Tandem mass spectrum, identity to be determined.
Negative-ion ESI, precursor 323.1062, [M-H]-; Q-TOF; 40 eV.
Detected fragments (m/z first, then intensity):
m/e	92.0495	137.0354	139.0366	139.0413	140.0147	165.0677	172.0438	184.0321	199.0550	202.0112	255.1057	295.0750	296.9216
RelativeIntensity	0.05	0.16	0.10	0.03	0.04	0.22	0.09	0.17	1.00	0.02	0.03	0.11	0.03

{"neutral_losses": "C2H4 (ethylene) to 295.0750", "formula": "C15H20N2O4S", "smiles": "COC(=O)c1nc(NC(=O)C2C3CCCOC32)sc1C(C)C"}
